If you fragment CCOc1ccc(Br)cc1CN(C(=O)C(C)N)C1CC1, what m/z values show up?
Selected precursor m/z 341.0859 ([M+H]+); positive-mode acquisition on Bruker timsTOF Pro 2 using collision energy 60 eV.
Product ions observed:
-----
78.047; 55
89.039; 55
90.047; 100
133.065; 21
134.073; 29
156.966; 15
168.965; 99
184.961; 47
-----
CCS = 171.4
